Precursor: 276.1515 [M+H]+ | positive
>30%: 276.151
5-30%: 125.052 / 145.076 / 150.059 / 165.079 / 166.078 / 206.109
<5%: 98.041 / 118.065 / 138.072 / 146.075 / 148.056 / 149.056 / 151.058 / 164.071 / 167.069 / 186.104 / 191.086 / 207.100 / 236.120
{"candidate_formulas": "C17H22ClN (+0.5 ppm), C15H18FN3O (+3.0 ppm), C14H23ClFNO (-3.6 ppm), C12H22FN3OS (-9.2 ppm); 13 CHNOPSFCl formulas within 10 ppm", "formula": "C15H18FN3O", "fragments": "206.109 C11H13FN3+; 148.056 C9H7FN+; 138.072 C8H9FN+", "smiles": "CCCC(=O)Nc1ccc(-n2nc(C)cc2C)c(F)c1", "name": "N-[4-(3,5-dimethyl-1H-pyrazol-1-yl)-3-fluorophenyl]butanamide", "instrument": "Bruker timsTOF Pro 2", "collision_energy": "20/40/60 eV combined", "ccs": "169.3"}
